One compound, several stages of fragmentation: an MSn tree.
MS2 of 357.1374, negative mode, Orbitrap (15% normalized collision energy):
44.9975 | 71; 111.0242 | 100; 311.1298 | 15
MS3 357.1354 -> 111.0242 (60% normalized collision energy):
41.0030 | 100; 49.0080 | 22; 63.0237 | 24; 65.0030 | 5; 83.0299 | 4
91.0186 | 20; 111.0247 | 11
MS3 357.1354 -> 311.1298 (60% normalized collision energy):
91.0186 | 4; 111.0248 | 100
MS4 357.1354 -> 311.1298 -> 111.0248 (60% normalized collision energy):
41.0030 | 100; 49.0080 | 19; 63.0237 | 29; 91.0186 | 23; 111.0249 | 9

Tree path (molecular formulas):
C18H18FN4O3- -(CH2O2)-> C17H16FN4O- -(C11H12N4)-> C6H4FO-
ADDUCT: [M+HCOO]-
FORMULA: C17H17FN4O
SMILES: Fc1ccc(OCCNc2nccn3nc(C4CC4)cc23)cc1
